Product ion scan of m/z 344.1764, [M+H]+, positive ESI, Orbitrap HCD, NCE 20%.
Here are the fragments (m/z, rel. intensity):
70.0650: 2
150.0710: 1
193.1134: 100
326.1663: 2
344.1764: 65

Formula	C19H22FN3O2
Fragments	193.1134 C11H14FN2+
Smiles	Cc1ccc(O)c(NC(=O)CN2CCN(c3ccc(F)cc3)CC2)c1
